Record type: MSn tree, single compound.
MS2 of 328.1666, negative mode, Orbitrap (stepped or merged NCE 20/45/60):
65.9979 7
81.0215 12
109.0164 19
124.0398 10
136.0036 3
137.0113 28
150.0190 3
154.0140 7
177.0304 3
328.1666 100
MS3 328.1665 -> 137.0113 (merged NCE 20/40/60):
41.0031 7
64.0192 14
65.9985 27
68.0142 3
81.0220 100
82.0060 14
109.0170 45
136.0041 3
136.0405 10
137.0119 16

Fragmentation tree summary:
C18H22N3O3- -(C12H19N2)-> C6H3NO3-
ADDUCT	[M-H]-
FORMULA	C18H23N3O3
SMILES	COc1cc(=O)[nH]cc1C(=O)N1CCCCCC1c1cccn1C
